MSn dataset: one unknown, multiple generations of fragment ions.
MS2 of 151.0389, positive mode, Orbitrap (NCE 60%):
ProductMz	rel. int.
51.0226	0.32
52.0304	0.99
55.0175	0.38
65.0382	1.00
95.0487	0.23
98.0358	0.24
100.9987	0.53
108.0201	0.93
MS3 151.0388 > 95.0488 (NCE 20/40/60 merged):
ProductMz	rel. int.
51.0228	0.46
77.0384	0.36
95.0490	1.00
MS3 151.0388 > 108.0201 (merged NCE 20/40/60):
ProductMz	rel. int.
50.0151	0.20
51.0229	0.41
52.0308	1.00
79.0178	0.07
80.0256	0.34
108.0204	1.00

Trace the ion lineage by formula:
C8H7O3+ -(C2O2)-> C6H7O+
C8H7O3+ -(C2H3O)-> C6H4O2+
Which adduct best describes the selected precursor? [M+H-H2O]+
Which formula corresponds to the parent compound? C8H8O4
Class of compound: Benzenoids / Phenols
Can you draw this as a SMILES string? COc1cc(C=O)cc(O)c1O
Name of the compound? 3,4-Dihydroxy-5-methoxybenzaldehyde
